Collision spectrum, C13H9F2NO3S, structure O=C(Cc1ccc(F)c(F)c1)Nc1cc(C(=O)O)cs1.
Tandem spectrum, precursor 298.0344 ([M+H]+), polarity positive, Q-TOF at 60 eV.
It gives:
67.042:10 70.996:2 77.020:2 77.039:3 98.007:6 98.990:10 99.014:8 100.022:6 101.020:21 107.030:13 126.001:7 127.036:100
CCS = 169.4
